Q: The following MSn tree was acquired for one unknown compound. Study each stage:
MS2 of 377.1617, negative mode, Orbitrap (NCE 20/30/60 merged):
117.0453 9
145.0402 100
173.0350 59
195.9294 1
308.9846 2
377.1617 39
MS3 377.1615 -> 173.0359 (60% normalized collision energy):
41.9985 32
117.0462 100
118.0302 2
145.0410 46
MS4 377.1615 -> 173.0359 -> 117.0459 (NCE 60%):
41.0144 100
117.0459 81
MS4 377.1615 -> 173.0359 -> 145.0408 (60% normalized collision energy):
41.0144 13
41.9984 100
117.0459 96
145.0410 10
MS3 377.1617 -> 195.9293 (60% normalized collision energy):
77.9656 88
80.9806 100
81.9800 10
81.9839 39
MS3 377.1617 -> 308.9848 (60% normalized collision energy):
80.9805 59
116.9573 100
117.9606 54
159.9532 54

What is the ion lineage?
C21H21N4O3- -(C12H16N2O)-> C9H5N2O2- -(C2O2)-> C7H5N2-
C21H21N4O3- -(C12H16N2O)-> C9H5N2O2- -(CO)-> C8H5N2O-
What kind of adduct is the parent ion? [M-H]-. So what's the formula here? C21H22N4O3. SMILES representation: O=C(Cn1c(=O)[nH]c2ccccc21)N1CCCN(C(=O)c2ccccc2)CC1.
